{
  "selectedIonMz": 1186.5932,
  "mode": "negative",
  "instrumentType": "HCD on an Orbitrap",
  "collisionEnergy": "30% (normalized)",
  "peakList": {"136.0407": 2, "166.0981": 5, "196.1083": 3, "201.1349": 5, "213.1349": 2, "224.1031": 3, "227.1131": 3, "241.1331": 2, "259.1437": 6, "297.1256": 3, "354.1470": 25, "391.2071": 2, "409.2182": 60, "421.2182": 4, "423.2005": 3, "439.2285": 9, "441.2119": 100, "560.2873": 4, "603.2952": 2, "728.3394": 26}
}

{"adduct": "[M-H]-", "neutral_mass": "1187.6009", "formula": "C54H85N13O15S", "class": "Hybrid peptides", "groups": "carboxylic acid; amide; lactam; alcohol; primary amine; thioether; benzene ring", "smiles": "CCC(C)C(NC(=O)C(Cc1ccccc1)NC(=O)C(C)NC(=O)C(CC(=O)O)NC(=O)C(CCCCN)NC(=O)C(CO)NC(=O)C1CCCN1C(=O)C1CCC(=O)N1)C(=O)NCC(=O)NC(CC(C)C)C(=O)NC(CCSC)C(N)=O", "name": "Eledoisin"}
